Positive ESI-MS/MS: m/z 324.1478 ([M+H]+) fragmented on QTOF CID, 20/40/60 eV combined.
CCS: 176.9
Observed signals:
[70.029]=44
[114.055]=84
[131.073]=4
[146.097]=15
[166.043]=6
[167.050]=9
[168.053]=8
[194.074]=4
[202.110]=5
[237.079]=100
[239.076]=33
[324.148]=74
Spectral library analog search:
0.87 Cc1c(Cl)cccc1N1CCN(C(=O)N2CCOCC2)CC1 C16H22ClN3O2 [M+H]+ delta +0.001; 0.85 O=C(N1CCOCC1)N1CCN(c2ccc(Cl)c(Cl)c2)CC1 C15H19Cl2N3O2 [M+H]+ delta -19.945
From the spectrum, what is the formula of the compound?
C16H22ClN3O2
Which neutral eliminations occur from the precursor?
C4H9NO (morpholine) to 237.079
Which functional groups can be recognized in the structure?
aniline nitrogen, urea, benzene ring, piperazine, morpholine, aryl chloride
Resolved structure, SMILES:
Cc1ccc(N2CCN(C(=O)N3CCOCC3)CC2)cc1Cl
